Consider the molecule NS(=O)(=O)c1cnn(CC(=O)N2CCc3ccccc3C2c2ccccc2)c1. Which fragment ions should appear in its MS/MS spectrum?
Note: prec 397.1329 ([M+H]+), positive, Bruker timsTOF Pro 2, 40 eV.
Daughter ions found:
intense (> 30 %): 115.0552 [C9H7+] 178.0787 [C14H10+] 193.1019 [C15H13+] | moderate (5–30 %): 91.0554 [C7H7+] 157.0771 160.0183 165.0707 [C13H9+] 188.0131 191.0870 [C15H11+] 208.1131 [C15H14N+] 248.1083 [C17H14NO+] | faint (≤ 5 %): 130.0662 [C9H8N+] 132.0816 [C9H10N+] 144.0817 [C10H10N+] 145.0072 [C4H5N2O2S+]
